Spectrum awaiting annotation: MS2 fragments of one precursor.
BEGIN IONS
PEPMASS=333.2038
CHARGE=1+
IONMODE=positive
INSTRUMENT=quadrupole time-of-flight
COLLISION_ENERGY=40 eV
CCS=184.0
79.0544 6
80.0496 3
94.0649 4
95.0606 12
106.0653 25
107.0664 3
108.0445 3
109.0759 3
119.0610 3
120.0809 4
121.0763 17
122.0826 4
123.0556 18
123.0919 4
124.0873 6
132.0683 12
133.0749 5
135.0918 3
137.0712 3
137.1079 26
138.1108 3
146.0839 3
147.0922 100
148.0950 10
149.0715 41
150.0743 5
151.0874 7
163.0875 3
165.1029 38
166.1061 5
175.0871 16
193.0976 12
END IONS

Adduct [M+H]+ -> M = 333.2038 - 1.0073 = 332.1965 Da
Got 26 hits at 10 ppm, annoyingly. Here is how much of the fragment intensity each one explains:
C16H24N6O2 +1.4 ppm, 94%
C13H25FN6O3 -2.1 ppm, 54%
C11H25ClN10 +3.9 ppm, 62%
C14H23F3N6 +8.7 ppm, 58%
C11H22F2N10 -9.6 ppm, 58%
Given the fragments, C16H24N6O2 is the most plausible formula (+1.4 ppm; RDBE 8).
Product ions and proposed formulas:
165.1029 C9H13N2O+, loss of C7H12N4O
149.0715 C8H9N2O+, loss of C8H16N4O
147.0922 C9H11N2+, loss of C7H14N4O2
137.1079 C8H13N2+, loss of C8H12N4O2
123.0556 C6H7N2O+, loss of C10H18N4O
121.0763 C7H9N2+, loss of C9H16N4O2
106.0653 C7H8N+, loss of C9H17N5O2
With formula C16H24N6O2, the structure that explains the spectrum is CCc1nc(C(C)NC(=O)c2cn(C)nc2C2CCOCC2)n[nH]1.
